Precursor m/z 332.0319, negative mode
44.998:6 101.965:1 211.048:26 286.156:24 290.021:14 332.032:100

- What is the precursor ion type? [M-H]-
- Which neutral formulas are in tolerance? C18H11N3S2 (-0.8 ppm), C12H10F3N3O3S (-1.0 ppm), C9H8F5N3O5 (+2.3 ppm), C7H13F5NO6P (-2.7 ppm), C10H17Cl2NO7 (+2.9 ppm); 45 CHNOPSFCl formulas within 5 ppm
- what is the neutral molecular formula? C12H10F3N3O3S
- Predicted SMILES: C(F)(F)(F)c1cccc(-n2cc(S(=O)(=O)NC(C)=O)cn2)c1
- Which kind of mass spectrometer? Orbitrap ID-X
- Which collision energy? 20% (normalized)
